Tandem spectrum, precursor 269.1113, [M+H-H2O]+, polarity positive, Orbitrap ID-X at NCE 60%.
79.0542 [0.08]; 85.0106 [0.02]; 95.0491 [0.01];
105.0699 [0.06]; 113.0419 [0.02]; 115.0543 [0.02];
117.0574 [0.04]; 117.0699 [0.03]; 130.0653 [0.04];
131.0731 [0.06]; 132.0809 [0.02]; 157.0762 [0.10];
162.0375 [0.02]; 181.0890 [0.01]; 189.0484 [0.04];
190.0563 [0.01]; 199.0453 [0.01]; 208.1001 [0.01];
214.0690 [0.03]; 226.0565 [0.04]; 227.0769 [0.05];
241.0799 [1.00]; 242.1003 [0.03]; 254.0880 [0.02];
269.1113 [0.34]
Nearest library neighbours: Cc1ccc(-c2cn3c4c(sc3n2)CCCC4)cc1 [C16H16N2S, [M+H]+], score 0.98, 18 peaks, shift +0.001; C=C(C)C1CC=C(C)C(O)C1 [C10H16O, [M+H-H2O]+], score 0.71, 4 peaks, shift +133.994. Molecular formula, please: C16H18N2OS. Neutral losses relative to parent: C2H4 (ethylene) to 241.0799. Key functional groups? ketone, benzene ring, thiazole. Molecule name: pifithrin. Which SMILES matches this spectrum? Cc1ccc(C(=O)Cn2c3c(sc2=N)CCCC3)cc1.
